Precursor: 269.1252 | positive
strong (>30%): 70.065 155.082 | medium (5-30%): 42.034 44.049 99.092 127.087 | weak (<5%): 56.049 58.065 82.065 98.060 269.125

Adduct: [M+H]+
Formula: C11H16N4O4
Precursor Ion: C11H17N4O4+
Groups: imide; tertiary amine; piperazine
Name: Dexrazoxane
Smiles: N1(C(C)CN2CC(=O)NC(=O)C2)CC(=O)NC(=O)C1
Instrument: Orbitrap ID-X
Collision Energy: NCE 15/20/60 merged
